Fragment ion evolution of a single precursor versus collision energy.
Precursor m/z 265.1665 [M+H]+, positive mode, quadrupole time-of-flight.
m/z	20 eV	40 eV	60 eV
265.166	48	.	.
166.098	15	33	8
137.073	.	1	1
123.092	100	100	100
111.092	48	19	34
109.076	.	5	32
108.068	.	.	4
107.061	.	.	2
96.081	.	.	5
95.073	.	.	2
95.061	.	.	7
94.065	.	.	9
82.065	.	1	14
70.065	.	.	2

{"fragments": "166.098 C8H12N3O+, 123.092 C7H11N2+, 111.092 C6H11N2+, 109.076 C6H9N2+, 82.065 C5H8N+", "formula": "C13H20N4O2", "smiles": "Cc1nn(C)c(C)c1CNC(=O)NC1C2COCC21"}
